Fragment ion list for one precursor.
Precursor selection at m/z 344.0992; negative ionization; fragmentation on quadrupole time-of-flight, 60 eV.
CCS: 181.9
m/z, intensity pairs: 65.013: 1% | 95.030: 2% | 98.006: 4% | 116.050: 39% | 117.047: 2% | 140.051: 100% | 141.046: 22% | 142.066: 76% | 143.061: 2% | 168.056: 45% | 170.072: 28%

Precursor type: [M-H]-. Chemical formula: C16H16FN5OS. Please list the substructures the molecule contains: urea; benzene ring; pyrazole; thiazole; aryl fluoride. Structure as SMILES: c1(CNC(=O)Nc2ccnn2Cc2ccccc2F)nc(C)cs1.
